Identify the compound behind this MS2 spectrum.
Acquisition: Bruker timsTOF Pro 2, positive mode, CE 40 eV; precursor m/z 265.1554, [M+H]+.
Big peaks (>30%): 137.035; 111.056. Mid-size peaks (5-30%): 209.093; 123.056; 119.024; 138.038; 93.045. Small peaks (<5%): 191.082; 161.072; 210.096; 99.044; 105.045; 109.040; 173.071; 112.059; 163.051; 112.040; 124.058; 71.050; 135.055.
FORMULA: C14H20N2O3
NAME: N-[6-(2-methylpropoxy)pyridin-3-yl]oxolane-3-carboxamide
SMILES: CC(C)COc1ccc(NC(=O)C2CCOC2)cn1
